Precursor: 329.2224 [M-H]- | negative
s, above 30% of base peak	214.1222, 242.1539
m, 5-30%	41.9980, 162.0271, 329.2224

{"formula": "C20H30N2O2", "precursor_ion": "C20H29N2O2-", "fragments": "242.1539 C16H20NO-, 214.1222 C14H16NO-, 41.9980 CNO-", "smiles": "CC(C)NC(=O)C1(c2ccc(NC(=O)C(C)C)cc2)CCCCC1", "instrument": "Orbitrap ID-X", "collision_energy": "60% (normalized)"}
